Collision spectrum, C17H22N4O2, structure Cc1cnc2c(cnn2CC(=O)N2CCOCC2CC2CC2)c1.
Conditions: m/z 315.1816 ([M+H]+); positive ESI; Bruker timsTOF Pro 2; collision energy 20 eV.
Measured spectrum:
m/z, Relative intensity, label
146.0721, 35, C8H8N3+
174.0671, 8, C9H8N3O+
217.1092, 12, C11H13N4O+
259.1194, 43, C13H15N4O2+
270.1500, 3, 
315.1821, 100, C17H23N4O2+
